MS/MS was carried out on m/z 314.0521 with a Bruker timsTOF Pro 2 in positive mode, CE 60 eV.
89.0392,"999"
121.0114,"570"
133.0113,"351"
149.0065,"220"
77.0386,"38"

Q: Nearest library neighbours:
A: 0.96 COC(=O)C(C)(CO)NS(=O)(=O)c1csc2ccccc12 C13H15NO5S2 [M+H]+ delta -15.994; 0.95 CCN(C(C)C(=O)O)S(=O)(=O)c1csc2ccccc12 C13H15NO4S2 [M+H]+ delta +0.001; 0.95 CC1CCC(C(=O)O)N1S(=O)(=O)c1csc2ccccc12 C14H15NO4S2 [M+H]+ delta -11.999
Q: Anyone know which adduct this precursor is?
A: [M+H]+
Q: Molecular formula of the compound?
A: C13H15NO4S2
Q: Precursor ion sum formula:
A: C13H16NO4S2+
Q: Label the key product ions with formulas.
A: 133.0113 C8H5S+, 77.0386 C6H5+
Q: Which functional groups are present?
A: carboxylic acid; sulfonamide; benzene ring; thiophene
Q: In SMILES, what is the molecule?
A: S(=O)(=O)(c1csc2ccccc12)N(CCC)CC(=O)O
